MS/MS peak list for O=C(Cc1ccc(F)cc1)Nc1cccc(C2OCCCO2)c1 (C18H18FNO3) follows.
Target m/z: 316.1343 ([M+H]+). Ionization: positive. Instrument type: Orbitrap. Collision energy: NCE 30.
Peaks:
258.0924,100
242.0974,13
230.0974,12
222.0915,5
214.1020,7
149.0231,4
135.0437,6
122.0595,12
109.0444,15
94.0647,27
